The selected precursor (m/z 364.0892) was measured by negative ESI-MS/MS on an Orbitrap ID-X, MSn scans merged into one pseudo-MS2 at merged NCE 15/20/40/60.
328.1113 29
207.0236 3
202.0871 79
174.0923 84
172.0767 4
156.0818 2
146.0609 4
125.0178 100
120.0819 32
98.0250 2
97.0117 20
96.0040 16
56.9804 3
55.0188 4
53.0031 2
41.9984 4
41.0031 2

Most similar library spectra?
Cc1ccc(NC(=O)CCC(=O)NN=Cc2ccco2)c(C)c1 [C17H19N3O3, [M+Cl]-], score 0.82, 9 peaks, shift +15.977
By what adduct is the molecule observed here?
[M+Cl]-
Elemental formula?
C17H19N3O2S
Which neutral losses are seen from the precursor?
ClH (hydrogen chloride) to 328.1113
Hallmark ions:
41.9984 = cyanate
Compound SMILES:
Cc1ccc(NC(=O)CCC(=O)NN=Cc2cccs2)cc1C
